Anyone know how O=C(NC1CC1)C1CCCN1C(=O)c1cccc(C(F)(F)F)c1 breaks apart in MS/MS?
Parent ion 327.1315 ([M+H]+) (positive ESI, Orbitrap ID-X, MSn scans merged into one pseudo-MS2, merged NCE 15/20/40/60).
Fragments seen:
dominant [> 30 %] | 242.079 [C12H11F3NO+] 173.021 [C8H4F3O+] 145.026 [C7H4F3+]
intermediate [5–30 %] | 270.074 [C13H11F3NO2+] 173.032 163.036 113.040 75.023 [C6H3+]
